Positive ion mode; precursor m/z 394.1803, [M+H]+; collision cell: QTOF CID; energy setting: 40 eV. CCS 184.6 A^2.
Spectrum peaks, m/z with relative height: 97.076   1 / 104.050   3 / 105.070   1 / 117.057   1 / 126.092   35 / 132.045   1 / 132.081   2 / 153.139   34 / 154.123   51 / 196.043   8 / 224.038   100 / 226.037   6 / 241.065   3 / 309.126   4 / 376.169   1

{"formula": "C19H27N3O4S", "smiles": "CCC(CCNC(=O)c1cccc(N2CCCS2(=O)=O)c1)N1CCCC1=O"}
